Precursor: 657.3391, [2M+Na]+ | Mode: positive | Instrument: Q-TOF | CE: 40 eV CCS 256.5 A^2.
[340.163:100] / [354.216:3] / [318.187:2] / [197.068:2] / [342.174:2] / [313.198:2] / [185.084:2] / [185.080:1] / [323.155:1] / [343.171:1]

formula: C17H23N3O3
fragments: 340.163 C17H23N3NaO3+
groups: amide, benzene ring, imidazole
smiles: CC(OCC1CCCO1)C(=O)N(C)c1nc2ccccc2n1C
name: N-methyl-N-(1-methyl-1H-1,3-benzodiazol-2-yl)-2-[(oxolan-2-yl)methoxy]propanamide
